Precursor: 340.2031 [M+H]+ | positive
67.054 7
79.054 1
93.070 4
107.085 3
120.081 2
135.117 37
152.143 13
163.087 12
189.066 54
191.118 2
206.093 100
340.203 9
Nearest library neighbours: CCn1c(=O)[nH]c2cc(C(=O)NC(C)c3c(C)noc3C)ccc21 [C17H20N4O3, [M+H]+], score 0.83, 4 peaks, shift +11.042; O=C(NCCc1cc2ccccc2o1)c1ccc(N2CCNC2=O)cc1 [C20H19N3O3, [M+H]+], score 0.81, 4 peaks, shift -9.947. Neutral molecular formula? C20H25N3O2. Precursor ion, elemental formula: C20H26N3O2+. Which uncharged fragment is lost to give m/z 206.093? C10H14. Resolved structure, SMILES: O=C(Nc1ccc2c(c1)C(=O)NCC2)NC1CC2CC1C1CCCC21. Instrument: Orbitrap ID-X. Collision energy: NCE 30.
